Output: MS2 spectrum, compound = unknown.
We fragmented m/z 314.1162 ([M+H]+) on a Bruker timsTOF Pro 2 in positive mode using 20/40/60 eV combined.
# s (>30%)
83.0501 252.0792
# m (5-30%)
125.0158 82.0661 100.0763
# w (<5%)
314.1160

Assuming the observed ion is [M+H]+, M is 314.1162 - 1.0073 = 313.1089 Da.
44 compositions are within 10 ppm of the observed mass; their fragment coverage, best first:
C10H17F2N3O6 +1.2 ppm, 100%
C15H20ClNO4 +2.7 ppm, 100%
C11H13F2N7O2 -3.1 ppm, 100%
C14H20NO5P +3.2 ppm, 100%
Fragments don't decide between C15H20ClNO4 and C10H17F2N3O6 here. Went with C15H20ClNO4 (+2.7 ppm, RDBE 6).
What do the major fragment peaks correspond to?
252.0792 C13H15ClNO2+, loss of C2H6O2
125.0158 C7H6Cl+, loss of C8H15NO4; chlorobenzyl
100.0763 C5H10NO+, loss of C10H11ClO3
83.0501 C5H7O+, loss of C10H14ClNO3
82.0661 C5H8N+, loss of C10H13ClO4
What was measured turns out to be O=C(Cc1ccc(Cl)cc1)NCC1(OCCO)CCOC1, i.e. C15H20ClNO4.
